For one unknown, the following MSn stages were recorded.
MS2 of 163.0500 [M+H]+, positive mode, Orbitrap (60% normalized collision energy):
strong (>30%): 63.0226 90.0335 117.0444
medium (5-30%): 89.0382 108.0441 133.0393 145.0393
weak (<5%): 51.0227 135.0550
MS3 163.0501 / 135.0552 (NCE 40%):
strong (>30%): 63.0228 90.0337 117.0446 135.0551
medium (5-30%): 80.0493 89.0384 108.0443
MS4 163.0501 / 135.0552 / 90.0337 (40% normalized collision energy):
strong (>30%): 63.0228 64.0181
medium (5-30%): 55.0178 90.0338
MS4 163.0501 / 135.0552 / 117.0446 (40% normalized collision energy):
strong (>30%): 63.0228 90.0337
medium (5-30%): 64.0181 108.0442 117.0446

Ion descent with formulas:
C8H7N2O2+, minus CO gives C7H7N2O+, minus CH3NO gives C6H4N+
C8H7N2O2+, minus CO gives C7H7N2O+, minus H2O gives C7H5N2+
MolecularFormula:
C8H6N2O2
Structure, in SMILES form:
O=C(O)c1ccc2cccnn12
